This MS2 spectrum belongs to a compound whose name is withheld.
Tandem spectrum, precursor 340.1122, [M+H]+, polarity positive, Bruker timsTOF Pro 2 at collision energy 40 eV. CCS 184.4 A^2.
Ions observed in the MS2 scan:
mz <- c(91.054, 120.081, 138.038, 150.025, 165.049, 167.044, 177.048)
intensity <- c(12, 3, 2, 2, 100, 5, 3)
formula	C18H17N3O2S
smiles	Cc1ccc2nc(NC(=O)CNC(=O)Cc3ccccc3)sc2c1
